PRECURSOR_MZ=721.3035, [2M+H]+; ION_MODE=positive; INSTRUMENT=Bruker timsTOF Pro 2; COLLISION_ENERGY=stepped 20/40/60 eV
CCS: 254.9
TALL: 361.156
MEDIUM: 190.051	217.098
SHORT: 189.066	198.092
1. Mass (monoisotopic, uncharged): 360.1474
2. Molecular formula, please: C22H20N2O3
3. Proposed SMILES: CCN(C(=O)c1cccc(N2CCOC2=O)c1)c1cccc2ccccc12
